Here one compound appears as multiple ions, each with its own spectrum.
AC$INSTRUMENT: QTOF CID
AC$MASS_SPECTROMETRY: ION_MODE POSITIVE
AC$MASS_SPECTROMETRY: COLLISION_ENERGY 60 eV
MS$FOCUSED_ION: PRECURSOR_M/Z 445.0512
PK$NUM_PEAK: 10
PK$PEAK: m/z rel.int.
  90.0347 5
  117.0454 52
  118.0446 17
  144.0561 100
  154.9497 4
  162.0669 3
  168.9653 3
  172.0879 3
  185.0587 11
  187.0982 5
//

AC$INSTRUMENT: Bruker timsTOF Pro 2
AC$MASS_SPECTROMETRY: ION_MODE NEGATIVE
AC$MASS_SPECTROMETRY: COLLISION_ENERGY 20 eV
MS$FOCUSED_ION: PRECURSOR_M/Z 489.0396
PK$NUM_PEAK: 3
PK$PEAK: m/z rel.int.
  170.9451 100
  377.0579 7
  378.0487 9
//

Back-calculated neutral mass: 444.0439 from 445.0512 as [M+H]+; 444.0414 from 489.0396 as [M+HCOO]-.
1. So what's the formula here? C19H17BrN4O4
2. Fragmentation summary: from the [M+H]+ precursor, 187.0982 C10H11N4+, 154.9497 C6H4Br+, 144.0561 C8H6N3+, 117.0454 C7H5N2+, 90.0347 C6H4N+
3. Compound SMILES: C(=O)(NCC(Oc1ccc(Br)cc1)C(=O)OC)c1cccc(-n2cccn2)n1
